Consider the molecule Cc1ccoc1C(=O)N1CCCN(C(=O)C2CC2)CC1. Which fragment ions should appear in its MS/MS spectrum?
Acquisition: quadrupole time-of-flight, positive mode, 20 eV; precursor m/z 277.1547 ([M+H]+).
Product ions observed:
- High: 127.0874 209.1293 277.1558
- Mid: 109.0293 166.0871 195.1136
- Low: 163.0875 191.1192
Collision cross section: 156.5
